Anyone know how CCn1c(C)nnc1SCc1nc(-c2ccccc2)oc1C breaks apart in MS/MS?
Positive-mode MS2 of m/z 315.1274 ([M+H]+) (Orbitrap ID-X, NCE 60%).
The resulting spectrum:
ion at 43.018, 15
ion at 69.033, 8
ion at 104.049, 100
ion at 105.033, 3
ion at 116.027, 14
ion at 144.059, 16
ion at 172.076, 34
